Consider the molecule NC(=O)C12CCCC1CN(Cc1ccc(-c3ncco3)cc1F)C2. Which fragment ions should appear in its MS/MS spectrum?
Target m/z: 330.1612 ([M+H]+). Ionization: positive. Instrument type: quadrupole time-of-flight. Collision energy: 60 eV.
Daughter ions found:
176.052 40
148.056 100
146.040 2
129.045 4
128.050 4
121.046 16
101.039 36
75.024 4
Ion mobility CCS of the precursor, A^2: 178.0
